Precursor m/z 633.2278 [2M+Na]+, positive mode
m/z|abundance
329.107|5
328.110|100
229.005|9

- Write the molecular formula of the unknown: C15H19N3O2S
- Please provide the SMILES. c1cc(NS(=O)(=O)N2CCCCCC2)c2ncccc2c1
- MS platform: Bruker timsTOF Pro 2
- Energy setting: 20 eV
- CCS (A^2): 247.7
